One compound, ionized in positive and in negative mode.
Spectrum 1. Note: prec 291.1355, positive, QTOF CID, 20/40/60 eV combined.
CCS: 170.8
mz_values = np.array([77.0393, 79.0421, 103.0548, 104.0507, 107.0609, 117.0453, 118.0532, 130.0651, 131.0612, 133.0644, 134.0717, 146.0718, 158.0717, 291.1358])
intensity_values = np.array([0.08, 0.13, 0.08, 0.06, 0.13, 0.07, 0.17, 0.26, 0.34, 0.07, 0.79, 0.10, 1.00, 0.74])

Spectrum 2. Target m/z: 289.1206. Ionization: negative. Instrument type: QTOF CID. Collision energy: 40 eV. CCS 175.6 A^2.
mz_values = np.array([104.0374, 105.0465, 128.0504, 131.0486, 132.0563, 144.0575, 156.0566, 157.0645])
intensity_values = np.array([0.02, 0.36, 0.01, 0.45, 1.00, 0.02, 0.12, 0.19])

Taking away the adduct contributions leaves 290.1282 from 291.1355 as [M+H]+, 290.1279 from 289.1206 as [M-H]-.
Give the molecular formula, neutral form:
C16H14N6
Label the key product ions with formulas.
from the [M-H]- precursor, 157.0645 C9H7N3-, 156.0566 C9H6N3-, 132.0563 C7H6N3-, 131.0486 C7H5N3-
Structure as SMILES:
c1(-c2cccnc2)n[nH]cc1CNc1ccc2[nH]ncc2c1
